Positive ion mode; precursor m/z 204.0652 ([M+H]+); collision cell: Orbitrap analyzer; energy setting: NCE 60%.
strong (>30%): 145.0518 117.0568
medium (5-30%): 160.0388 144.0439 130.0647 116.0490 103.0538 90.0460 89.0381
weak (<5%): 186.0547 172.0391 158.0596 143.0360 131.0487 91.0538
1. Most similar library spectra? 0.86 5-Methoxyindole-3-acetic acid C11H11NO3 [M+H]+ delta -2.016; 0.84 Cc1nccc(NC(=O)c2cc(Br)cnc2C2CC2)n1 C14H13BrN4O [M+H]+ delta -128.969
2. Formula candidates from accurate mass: C9H11F2NS (-0.5 ppm), C11H9NO3 (-1.6 ppm), C6H10ClN5O (+2.6 ppm), C5H10N5O2P (+3.5 ppm), C6H9F4NO2 (+4.8 ppm)
3. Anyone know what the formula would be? C11H9NO3
4. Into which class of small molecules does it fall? Organoheterocyclic compounds > Isoquinolines and derivatives
5. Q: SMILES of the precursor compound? Cn1cc(C(=O)O)c2ccccc2c1=O
